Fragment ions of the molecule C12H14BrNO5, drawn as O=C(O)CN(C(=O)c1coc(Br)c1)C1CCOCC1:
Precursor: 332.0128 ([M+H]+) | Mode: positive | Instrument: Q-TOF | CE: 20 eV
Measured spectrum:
85.065 : 17 [C5H9O+]
114.092 : 37 [C6H12NO+]
172.924 : 100 [C5H2BrO2+]
201.950 : 10 [C6H5BrNO2+]
229.944 : 7 [C7H5BrNO3+]
247.956 : 62 [C7H7BrNO4+]
332.014 : 4 [C12H15BrNO5+]
